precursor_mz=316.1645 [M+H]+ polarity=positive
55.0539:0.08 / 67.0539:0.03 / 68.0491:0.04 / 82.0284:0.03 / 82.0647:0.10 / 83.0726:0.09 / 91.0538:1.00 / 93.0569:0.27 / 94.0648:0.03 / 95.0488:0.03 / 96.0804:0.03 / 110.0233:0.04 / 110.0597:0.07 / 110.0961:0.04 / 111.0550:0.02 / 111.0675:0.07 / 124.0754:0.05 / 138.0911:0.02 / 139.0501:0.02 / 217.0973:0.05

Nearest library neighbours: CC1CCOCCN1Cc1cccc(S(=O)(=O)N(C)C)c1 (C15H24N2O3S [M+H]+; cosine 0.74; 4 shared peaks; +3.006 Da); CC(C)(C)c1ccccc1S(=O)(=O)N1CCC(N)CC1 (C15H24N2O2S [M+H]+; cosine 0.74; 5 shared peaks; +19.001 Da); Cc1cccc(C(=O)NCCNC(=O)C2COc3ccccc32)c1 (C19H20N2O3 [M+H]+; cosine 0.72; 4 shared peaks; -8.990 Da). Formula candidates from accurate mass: C12H22ClN7O (-0.7 ppm), C10H26FN5OS2 (+3.0 ppm), C17H21N3O3 (-3.4 ppm); 16 CHNOPSFCl formulas within 5 ppm. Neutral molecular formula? C17H21N3O3. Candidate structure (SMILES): NC(=O)C1CCN(C2CC(=O)N(Cc3ccccc3)C2=O)CC1. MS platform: Orbitrap ID-X. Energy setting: 60% (normalized).
